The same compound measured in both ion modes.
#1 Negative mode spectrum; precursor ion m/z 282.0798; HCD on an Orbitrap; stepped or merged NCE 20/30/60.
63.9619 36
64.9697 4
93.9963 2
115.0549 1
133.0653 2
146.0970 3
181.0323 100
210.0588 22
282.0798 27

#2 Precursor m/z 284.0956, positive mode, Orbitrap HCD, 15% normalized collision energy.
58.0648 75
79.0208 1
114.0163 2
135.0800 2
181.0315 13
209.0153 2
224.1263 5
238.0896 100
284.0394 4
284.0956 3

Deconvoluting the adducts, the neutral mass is 283.0871 from 282.0798 as [M-H]-, 283.0883 from 284.0956 as [M+H]+.
formula	C13H17NO4S
fragments	from the [M+H]+ precursor, 238.0896 C12H16NO2S+, 181.0315 C9H9O2S+, 58.0648 C3H8N+
smiles	CC(C(=O)O)N(C)S(=O)(=O)c1ccc2c(c1)CCC2
